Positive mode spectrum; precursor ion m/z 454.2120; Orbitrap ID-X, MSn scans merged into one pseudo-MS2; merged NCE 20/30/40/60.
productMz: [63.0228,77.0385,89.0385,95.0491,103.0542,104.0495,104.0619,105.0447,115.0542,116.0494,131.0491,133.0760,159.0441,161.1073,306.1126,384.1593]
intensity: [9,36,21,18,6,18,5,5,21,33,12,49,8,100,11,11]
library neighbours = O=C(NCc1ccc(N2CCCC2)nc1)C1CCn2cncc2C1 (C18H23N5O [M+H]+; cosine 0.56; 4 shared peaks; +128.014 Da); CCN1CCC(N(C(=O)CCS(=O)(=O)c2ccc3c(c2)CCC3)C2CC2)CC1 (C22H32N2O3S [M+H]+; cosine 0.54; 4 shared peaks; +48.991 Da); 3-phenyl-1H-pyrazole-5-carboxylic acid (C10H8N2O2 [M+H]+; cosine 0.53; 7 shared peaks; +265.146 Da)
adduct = [M+H]+
candidate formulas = C28H27N3O3 (-1.1 ppm), C17H29F2N5O7 (+2.7 ppm), C22H33Cl2N5O (-3.3 ppm), C17H29F6N3O4 (-3.3 ppm), C22H32ClN3O5 (+3.7 ppm); 75 CHNOPSFCl formulas within 5 ppm
formula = C28H27N3O3
precursor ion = C28H28N3O3+
fragments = 161.1073 C10H13N2+, 133.0760 C8H9N2+, 116.0494 C8H6N+, 115.0542 C9H7+, 77.0385 C6H5+
diagnostic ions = 77.0385 = phenyl
groups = imide, benzene ring
smiles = CCOc1ccc(N2C(=O)C3C(c4ccccc4)N4CCCN4C3(c3ccccc3)C2=O)cc1
